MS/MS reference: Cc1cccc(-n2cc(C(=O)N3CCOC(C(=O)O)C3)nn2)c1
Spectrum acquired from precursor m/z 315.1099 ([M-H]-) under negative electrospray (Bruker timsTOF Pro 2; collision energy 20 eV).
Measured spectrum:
mz,intensity,formula
130.0510,100,C5H8NO3-
315.1108,45,C15H15N4O4-
199.0879,36,
243.1143,20,
225.1036,6,
213.1029,6,
87.0089,6,C3H3O3-
154.0508,5,
287.1028,4,
158.0615,2,
217.0978,2,
